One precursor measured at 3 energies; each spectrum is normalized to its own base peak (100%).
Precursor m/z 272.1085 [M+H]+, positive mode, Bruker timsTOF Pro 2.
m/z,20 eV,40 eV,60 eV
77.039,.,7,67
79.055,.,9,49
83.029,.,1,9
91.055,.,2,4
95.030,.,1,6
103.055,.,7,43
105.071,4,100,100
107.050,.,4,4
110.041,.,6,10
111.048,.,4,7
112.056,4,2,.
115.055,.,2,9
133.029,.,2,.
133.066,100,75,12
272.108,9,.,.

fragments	79.055 C6H7+; 77.039 C6H5+
formula	C16H14FNO2
smiles	O=C(Nc1ccc(F)cc1)C1CCOc2ccccc21
name	N-(4-fluorophenyl)-3,4-dihydro-2H-1-benzopyran-4-carboxamide
